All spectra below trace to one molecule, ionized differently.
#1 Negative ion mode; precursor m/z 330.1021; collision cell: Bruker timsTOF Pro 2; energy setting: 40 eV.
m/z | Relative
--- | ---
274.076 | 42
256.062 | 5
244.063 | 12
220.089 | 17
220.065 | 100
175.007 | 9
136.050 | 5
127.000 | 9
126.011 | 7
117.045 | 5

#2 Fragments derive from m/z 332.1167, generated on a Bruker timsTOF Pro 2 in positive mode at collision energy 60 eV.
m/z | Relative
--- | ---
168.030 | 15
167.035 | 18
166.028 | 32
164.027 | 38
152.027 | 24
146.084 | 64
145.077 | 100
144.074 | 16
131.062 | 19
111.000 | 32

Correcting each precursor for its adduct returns 331.1094 from 330.1021 as [M-H]-; 331.1094 from 332.1167 as [M+H]+.
Formula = C17H18ClN3O2
Fragments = from the [M+H]+ precursor, 111.000 C6H4Cl+
Smiles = C#CCOCCC(=O)Nc1c(C)c(C)nn1-c1ccc(Cl)cc1
